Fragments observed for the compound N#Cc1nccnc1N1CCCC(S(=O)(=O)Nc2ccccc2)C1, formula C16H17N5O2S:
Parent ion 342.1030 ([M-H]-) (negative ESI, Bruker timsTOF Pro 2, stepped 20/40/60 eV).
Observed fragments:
91.043 ... 16.3 | 92.051 ... 100.0 | 119.036 ... 5.2 | 156.012 ... 19.1 | 278.141 ... 6.6 | 342.103 ... 80.4
Collision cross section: 178.0
